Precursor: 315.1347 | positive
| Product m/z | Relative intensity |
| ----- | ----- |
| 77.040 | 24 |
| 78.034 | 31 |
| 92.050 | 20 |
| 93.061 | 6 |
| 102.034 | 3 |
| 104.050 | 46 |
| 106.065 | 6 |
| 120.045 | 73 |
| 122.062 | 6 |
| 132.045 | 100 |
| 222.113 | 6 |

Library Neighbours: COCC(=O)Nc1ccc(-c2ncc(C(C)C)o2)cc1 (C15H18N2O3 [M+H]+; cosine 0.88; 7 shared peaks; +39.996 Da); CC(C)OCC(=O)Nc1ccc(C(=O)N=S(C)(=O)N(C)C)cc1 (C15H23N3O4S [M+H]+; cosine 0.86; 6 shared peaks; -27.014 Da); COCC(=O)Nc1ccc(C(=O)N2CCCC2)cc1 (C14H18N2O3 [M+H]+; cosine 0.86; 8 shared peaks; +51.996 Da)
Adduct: [M+H]+
Neutral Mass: 314.1267
Formula: C17H18N2O4
Fragments: 132.045 C8H6NO+; 122.062 C7H8NO+; 120.045 C7H6NO+; 106.065 C7H8N+; 104.050 C7H6N+; 92.050 C6H6N+; 78.034 C5H4N+; 77.040 C6H5+
Smiles: COCC(=O)Nc1ccc(C(=O)Nc2ccc(OC)cc2)cc1
Instrument: Bruker timsTOF Pro 2
Collision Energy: 60 eV
Ccs: 254.3
